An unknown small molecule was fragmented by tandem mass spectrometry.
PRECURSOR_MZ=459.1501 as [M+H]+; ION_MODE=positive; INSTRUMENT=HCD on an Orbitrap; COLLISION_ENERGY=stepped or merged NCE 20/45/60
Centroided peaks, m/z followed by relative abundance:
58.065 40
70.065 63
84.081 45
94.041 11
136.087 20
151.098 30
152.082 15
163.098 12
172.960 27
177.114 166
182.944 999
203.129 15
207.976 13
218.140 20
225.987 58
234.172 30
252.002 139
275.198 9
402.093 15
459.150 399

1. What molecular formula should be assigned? C21H27BrN6O
2. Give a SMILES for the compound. Cc1cc(N2CCN(C)CC2)nc(N2CCN(C(=O)c3ccc(Br)cc3)CC2)n1
